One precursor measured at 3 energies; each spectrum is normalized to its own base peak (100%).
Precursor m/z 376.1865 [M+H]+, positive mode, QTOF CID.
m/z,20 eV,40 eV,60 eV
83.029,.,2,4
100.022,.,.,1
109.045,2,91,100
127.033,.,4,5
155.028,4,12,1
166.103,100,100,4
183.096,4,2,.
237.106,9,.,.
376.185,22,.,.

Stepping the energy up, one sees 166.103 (C10H13FN+) lose its lead to 109.045 (C7H6F+).
- What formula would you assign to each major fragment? 166.103 C10H13FN+; 155.028 C6H7N2OS+; 109.045 C7H6F+
- Best-fit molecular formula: C20H26FN3OS
- Proposed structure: CC(C(=O)N(c1nccs1)C1CCCCC1)N(C)Cc1cccc(F)c1
